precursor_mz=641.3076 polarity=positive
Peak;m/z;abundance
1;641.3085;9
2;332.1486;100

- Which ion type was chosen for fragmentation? [2M+Na]+
- State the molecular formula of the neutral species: C17H19N5O
- MS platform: Bruker timsTOF Pro 2
- Energy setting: 20 eV
- CCS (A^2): 267.5
